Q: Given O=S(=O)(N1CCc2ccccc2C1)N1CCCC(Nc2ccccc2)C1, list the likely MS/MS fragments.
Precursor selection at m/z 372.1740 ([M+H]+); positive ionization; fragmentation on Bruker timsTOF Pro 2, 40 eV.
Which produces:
mz,intensity,formula
132.081,100,C9H10N+
146.097,79,C10H12N+
84.082,44,C5H10N+
279.117,38,C14H19N2O2S+
148.043,26,C5H10NO2S+
225.070,25,
106.066,24,C7H8N+
134.097,23,C9H12N+
130.066,20,C9H8N+
82.066,16,C5H8N+
91.055,13,C7H7+
117.060,12,
CCS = 187.1
